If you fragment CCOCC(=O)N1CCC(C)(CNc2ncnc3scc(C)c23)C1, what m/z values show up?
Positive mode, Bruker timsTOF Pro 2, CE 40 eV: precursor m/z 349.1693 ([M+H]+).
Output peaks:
abundant (above 30% of base peak)	166.0437 [C7H8N3S+] / 178.0437 [C8H8N3S+] / 349.1697 [C17H25N4O2S+]
less abundant (5-30%)	98.0972 [C6H12N+] / 110.0969 [C7H12N+] / 232.0906 [C12H14N3S+] / 246.1061 [C13H16N3S+] / 263.1328 [C13H19N4S+]
CCS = 178.9
